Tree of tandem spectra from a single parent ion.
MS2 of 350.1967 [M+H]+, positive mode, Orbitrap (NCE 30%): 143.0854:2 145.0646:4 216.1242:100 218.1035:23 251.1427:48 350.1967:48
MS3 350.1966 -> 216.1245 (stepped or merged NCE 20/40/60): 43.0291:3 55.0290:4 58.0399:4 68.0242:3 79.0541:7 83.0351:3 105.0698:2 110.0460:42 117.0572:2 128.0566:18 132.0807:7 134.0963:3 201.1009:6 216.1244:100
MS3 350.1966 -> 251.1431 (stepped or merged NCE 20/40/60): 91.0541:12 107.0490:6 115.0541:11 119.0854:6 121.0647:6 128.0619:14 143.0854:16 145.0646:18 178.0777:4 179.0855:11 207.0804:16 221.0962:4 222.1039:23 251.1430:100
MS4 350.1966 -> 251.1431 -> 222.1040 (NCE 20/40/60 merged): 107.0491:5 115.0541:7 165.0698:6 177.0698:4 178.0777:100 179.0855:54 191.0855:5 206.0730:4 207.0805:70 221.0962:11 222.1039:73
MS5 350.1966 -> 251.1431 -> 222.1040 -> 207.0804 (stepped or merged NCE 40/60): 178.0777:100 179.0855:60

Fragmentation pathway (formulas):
C20H24N5O+ -(C9H10O)-> C11H14N5+
C20H24N5O+ -(C2H5N5)-> C18H19O+ -(C2H5)-> C16H14O+ -(CH3)-> C15H11O+
Formula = C20H23N5O
Smiles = CCc1ccc(C2CC(c3ccccc3OC)n3nc(N)nc3N2)cc1
Name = 5-(4-ethylphenyl)-7-(2-methoxyphenyl)-4,5,6,7-tetrahydro[1,2,4]triazolo[1,5-a]pyrimidin-2-ylamine
